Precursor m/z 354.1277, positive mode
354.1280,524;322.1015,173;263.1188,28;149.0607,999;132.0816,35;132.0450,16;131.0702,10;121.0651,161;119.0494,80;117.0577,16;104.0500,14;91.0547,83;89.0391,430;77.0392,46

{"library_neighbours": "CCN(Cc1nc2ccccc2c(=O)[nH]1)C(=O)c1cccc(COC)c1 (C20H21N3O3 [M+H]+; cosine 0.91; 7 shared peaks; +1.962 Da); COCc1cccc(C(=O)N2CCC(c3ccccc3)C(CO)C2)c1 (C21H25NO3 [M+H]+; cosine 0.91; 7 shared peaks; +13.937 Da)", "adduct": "[M+H]+", "neutral_mass": "353.1198", "candidate_formulas": "C19H19N3O2S (+1.8 ppm), C12H23ClF3NO5 (-3.6 ppm), C13H22Cl2FN5O (+5.3 ppm), C13H24ClN3O4S (+8.0 ppm); 82 CHNOPSFCl formulas within 10 ppm", "formula": "C19H19N3O2S", "fragments": "322.1015 C18H16N3OS+, 149.0607 C9H9O2+, 89.0391 C7H5+", "neutral_losses": "CH4O (methanol) to 322.1015", "smiles": "COCc1cccc(C(=O)Nc2nnc(-c3ccc(C)cc3C)s2)c1", "instrument": "Bruker timsTOF Pro 2", "collision_energy": "20/40/60 eV combined", "ccs": "190.9"}
